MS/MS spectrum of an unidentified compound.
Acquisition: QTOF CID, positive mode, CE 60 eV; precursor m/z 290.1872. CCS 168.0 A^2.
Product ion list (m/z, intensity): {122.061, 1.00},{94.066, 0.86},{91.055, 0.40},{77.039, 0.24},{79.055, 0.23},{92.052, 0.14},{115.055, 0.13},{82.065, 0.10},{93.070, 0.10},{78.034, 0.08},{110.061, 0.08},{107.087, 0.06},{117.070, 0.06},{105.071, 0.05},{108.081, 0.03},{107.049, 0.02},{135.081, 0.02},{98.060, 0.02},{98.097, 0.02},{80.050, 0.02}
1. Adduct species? [M+H]+
2. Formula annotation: C16H23N3O2
3. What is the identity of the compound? 6-amino-N-[(5-methyl-2-oxo-1,2-dihydropyridin-3-yl)methyl]spiro[2.5]octane-1-carboxamide
4. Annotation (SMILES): C1CC2(CCC1N)CC2C(=O)NCc1cc(C)c[nH]c1=O
